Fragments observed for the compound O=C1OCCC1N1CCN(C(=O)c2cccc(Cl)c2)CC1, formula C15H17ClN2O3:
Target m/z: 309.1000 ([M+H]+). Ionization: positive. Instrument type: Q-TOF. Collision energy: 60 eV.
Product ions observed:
111.0000 <100>[C6H4Cl+]  138.9967 <26>  75.0234 <10>[C6H3+]  74.0159 <3>[C6H2+]
